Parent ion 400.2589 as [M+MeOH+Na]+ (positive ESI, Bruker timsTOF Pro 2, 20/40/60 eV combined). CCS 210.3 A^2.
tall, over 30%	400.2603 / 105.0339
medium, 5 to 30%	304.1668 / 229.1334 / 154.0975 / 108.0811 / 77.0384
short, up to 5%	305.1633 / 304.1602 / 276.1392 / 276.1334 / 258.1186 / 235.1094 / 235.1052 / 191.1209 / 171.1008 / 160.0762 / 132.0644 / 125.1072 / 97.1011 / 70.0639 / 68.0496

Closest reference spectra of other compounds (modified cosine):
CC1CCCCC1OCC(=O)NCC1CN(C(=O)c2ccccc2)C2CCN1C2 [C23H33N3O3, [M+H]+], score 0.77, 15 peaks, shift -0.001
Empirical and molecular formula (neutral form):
C20H31N3O2
Fragment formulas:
229.1334 C14H17N2O+, 105.0339 C7H5O+, 77.0384 C6H5+
Substructures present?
amide, methoxy, tertiary amine, aniline nitrogen, benzene ring, piperazine
Can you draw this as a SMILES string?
COc1ccccc1N1CCN(CCC(=O)NC2CCCCC2)CC1
